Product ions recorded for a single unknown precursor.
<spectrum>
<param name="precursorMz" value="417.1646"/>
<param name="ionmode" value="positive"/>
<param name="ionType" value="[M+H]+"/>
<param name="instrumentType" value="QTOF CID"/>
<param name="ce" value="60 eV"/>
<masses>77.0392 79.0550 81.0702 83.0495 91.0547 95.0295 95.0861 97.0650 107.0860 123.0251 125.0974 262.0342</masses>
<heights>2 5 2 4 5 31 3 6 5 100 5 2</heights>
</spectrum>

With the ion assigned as [M+H]+, the free molecule has mass 417.1646 - 1.0073 = 416.1573.
Accurate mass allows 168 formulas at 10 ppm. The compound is C22H25FN2O3S (+0.8 ppm, 11 rings plus double bonds).
The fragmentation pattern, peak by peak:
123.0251 C7H4FO+, loss of C15H22N2O2S
107.0860 C8H11+, loss of C14H15FN2O3S
97.0650 C6H9O+, loss of C16H17FN2O2S
95.0295 C6H4F+, loss of C16H22N2O3S
91.0547 C7H7+, loss of C15H19FN2O3S
The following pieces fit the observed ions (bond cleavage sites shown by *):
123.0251 *C(=O)c1cccc(F)c1
95.0295 *c1cccc(F)c1
Compound: CC1(C)C2OCCC2C1N(C)C(=O)c1sc(NC(=O)c2cccc(F)c2)cc1C; Formula: C22H25FN2O3S
Stereochemistry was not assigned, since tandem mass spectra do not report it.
